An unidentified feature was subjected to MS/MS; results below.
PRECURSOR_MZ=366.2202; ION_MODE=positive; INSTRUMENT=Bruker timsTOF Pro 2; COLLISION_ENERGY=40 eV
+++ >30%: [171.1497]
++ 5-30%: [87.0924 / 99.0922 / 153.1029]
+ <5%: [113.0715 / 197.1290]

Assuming [M+H]+, what neutral mass results? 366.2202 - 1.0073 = 365.2129 Da.
Elemental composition C19H28FN3O3 (+4.0 ppm, RDBE 7), picked from 35 formulas within 10 ppm.
Explained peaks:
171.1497 C9H19N2O+, loss of C10H10FNO2
113.0715 C5H9N2O+, loss of C14H20FNO2
99.0922 C5H11N2+, loss of C14H18FNO3
87.0924 C4H11N2+, loss of C15H18FNO3
Formula C19H28FN3O3 - structure C1CN(C(=O)NCC(OC)c2ccc(F)cc2)CCN1C1CCOCC1.
